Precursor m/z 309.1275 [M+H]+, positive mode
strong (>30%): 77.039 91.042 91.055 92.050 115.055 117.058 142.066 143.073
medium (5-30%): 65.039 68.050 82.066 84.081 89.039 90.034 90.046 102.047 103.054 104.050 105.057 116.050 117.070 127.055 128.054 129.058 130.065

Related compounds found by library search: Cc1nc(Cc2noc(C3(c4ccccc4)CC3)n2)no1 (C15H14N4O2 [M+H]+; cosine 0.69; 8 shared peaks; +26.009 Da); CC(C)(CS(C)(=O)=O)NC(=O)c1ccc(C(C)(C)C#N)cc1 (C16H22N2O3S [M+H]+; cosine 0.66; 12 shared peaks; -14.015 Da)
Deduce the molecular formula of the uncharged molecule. C15H20N2O3S
Tentative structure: C1CC(O)CCN1S(=O)(=O)c1cccc(NCC#CC)c1
MS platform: Bruker timsTOF Pro 2
Collision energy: 60 eV
CCS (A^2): 172.6
